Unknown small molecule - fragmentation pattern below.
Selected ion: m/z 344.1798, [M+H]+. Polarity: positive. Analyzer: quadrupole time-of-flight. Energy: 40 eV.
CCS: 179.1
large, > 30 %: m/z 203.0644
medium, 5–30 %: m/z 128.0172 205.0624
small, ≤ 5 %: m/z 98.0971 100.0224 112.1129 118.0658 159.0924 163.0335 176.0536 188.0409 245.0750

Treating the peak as [M+H]+ leaves a neutral of 344.1798 - 1.0073 = 343.1725 Da.
Within 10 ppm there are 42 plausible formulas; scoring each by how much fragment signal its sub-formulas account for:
C19H25N3OS +2.0 ppm, 96%
C16H23F2N3O3 +5.2 ppm, 96%
C12H22FN9S +6.5 ppm, 96%
C19H25N3OS and C16H23F2N3O3 explain the fragments about equally well. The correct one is C19H25N3OS (+2.0 ppm, RDBE 9).
Candidate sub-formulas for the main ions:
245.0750 C13H13N2OS+, loss of C6H13N
203.0644 C11H11N2S+, loss of C8H15NO
188.0409 C10H8N2S+, loss of C9H18NO
Bond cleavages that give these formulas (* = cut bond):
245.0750 *Cc1csc(N(C(C)=O)c2ccc(C)cc2)n1
203.0644 *Cc1csc(N(*)c2ccc(C)cc2)n1
188.0409 *c1csc(N(*)c2ccc(C)cc2)n1
This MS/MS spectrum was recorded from CC(=O)N(c1ccc(C)cc1)c1nc(CN2CCCC(C)C2)cs1, which has the formula C19H25N3OS.
